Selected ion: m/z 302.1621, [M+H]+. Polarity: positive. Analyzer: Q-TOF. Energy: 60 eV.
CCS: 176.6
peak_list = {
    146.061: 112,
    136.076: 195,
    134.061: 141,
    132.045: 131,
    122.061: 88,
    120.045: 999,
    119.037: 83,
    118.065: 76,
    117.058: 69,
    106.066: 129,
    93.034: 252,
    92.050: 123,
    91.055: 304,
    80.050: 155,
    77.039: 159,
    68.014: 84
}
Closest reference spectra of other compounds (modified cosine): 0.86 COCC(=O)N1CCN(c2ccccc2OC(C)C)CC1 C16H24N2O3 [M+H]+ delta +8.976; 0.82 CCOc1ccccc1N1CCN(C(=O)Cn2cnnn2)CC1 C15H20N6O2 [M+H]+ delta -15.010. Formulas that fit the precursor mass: C12H20FN5O3 (-0.6 ppm), C15H19N5O2 (+3.2 ppm), C9H21F2N5O4 (-4.4 ppm), C12H23ClF3N3 (+5.2 ppm), C10H19F4N5O (+7.5 ppm); 22 CHNOPSFCl formulas within 10 ppm. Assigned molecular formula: C15H19N5O2. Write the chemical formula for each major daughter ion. 136.076 C8H10NO+; 120.045 C7H6NO+; 93.034 C6H5O+; 80.050 C5H6N+; 77.039 C6H5+. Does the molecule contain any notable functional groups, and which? amide; phenol; aniline nitrogen; benzene ring; piperazine. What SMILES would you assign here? C1CN(c2ccccc2O)CCN1C(=O)c1cnnn1CC.
